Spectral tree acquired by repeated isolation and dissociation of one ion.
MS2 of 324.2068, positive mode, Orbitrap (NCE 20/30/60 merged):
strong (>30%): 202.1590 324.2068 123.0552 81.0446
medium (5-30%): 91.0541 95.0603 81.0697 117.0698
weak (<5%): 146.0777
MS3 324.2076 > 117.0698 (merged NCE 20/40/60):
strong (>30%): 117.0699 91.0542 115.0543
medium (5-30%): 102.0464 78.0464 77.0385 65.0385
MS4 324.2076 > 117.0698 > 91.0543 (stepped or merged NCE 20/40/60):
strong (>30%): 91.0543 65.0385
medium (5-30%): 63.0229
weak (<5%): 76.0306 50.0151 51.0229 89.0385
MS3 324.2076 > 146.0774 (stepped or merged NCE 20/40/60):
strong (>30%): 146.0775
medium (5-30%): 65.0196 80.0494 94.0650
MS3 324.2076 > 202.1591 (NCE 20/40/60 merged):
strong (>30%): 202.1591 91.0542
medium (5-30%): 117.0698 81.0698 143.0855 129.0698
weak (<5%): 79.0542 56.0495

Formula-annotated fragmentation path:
C20H26N3O+ -(C11H17N3O)-> C9H9+ -(C2H2)-> C7H7+
C20H26N3O+ -(C6H6N2O)-> C14H20N+
{"adduct": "[M+H]+", "formula": "C20H25N3O", "smiles": "O=C(CCc1ncc[nH]1)N1C2CCC1CC(Cc1ccccc1)C2"}
